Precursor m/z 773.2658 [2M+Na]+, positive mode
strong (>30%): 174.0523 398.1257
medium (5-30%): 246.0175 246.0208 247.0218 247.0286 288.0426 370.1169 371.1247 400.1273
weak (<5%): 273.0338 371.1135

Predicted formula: C17H21N5O3S
Detected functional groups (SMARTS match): ester, amide, methoxy, thioether, benzene ring
Enter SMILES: COC(=O)c1cccc(NC(=O)CSc2nnnn2C2CCCCC2)c1
Which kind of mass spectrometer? Bruker timsTOF Pro 2
Collision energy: 60 eV
Collision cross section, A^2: 265.4
